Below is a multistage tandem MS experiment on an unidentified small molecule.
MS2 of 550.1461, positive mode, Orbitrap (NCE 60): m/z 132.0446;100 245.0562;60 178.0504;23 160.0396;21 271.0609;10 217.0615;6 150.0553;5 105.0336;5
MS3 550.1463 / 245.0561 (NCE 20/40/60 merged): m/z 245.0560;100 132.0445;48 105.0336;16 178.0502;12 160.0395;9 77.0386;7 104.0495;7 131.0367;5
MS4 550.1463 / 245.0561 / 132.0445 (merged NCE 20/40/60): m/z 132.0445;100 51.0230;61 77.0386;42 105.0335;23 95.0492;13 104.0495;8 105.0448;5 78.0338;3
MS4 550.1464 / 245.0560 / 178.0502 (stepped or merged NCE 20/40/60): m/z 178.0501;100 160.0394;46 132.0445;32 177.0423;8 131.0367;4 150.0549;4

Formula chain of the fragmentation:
C27H24N3O10+, minus C15H15NO6 gives C12H9N2O4+, minus C4H3NO3 gives C8H6NO+
C27H24N3O10+, minus C15H15NO6 gives C12H9N2O4+, minus C3HNO gives C9H8NO3+
Adduct: [M+NH4]+
Formula: C27H20N2O10
Class: Benzenoids > Benzene and substituted derivatives > Diphenylethers
Smiles: COc1ccc(C(=O)OC2C=COC=C3C=C4C(=O)N(C)C(=O)C(=O)N4C32)cc1Oc1cc(C=O)ccc1O
Name: Dethiosecoemestrin
